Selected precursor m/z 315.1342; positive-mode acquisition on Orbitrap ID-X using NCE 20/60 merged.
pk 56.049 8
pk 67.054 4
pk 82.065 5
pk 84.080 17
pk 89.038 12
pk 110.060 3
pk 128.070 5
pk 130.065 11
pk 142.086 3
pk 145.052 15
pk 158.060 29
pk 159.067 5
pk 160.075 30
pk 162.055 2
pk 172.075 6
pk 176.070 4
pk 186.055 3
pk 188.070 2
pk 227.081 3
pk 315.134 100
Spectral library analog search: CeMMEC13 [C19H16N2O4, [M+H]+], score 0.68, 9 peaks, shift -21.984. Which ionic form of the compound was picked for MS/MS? [M+H]+. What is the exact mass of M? 314.1267. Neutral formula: C17H18N2O4. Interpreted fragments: 160.075 C10H10NO+, 158.060 C10H8NO+, 84.080 C5H10N+. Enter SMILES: Cn1c(C(=O)N2CCCC(C(=O)O)C2)cc(=O)c2ccccc21.
